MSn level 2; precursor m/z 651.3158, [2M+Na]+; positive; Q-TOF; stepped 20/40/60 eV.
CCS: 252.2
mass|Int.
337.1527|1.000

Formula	C18H22N2O3
Precursor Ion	C36H44N4NaO6+
Fragments	337.1527 C18H22N2NaO3+
